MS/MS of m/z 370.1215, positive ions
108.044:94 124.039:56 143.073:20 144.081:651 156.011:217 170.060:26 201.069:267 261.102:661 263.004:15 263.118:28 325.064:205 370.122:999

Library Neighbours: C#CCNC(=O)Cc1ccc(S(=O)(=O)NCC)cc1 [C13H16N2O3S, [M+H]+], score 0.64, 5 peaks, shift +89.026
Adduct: [M+H]+
Neutral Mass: 369.1147
Candidate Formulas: C9H23ClF2N5O4P (-0.5 ppm), C19H19N3O3S (-1.3 ppm), C16H17F2N3O5 (+1.6 ppm), C19H16F5NO (-2.7 ppm), C14H22F2NO6P (-2.9 ppm); 51 CHNOPSFCl formulas within 5 ppm
Formula: C19H19N3O3S
Smiles: c1cccc2cccc(NC(=O)Nc3ccc(S(=O)(=O)NCC)cc3)c12
Instrument: Orbitrap ID-X
Collision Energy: NCE 20
